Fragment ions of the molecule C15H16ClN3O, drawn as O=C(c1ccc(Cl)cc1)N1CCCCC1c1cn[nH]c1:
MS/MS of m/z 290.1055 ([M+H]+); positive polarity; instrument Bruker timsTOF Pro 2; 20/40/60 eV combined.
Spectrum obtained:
> 30 % at m/z 111.000 [C6H4Cl+] / 138.996 [C7H4ClO+].
5–30 % at m/z 75.023 [C6H3+] / 135.092 [C8H11N2+] / 222.068 [C12H13ClNO+].
≤ 5 % at m/z 74.016 [C6H2+] / 81.045 [C4H5N2+].
CCS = 167.9
